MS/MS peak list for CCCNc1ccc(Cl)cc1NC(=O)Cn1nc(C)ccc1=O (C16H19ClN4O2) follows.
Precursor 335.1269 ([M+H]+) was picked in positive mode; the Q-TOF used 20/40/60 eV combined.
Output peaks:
m, 5-30%: [95.061,105.045,207.069,317.117]
s, above 30% of base peak: [123.056,151.051]
